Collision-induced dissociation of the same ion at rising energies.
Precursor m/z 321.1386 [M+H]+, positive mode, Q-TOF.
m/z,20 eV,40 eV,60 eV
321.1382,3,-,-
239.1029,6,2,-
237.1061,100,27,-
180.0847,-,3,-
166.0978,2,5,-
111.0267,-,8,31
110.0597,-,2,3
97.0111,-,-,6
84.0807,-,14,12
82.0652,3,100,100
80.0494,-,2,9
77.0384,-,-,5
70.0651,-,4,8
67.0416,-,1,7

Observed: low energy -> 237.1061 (C12H17N2OS+) base peak; high energy -> 82.0652 (C5H8N+) base peak.
1. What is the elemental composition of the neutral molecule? C15H20N4O2S
2. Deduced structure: Cc1nc(C2CCCN2CC(=O)NCCc2ccsc2)no1
